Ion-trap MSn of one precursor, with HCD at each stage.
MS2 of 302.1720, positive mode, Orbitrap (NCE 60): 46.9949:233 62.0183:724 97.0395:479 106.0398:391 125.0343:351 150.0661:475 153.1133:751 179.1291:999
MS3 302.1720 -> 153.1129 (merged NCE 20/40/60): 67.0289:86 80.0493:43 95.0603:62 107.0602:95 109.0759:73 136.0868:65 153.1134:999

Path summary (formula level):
C14H20N7O+ -(C7H7N3O)-> C7H13N4+
adduct	[M+H]+
formula	C14H19N7O
smiles	CC1CN(C(=O)c2cn(CC3CCC3)nn2)c2ncnn2C1
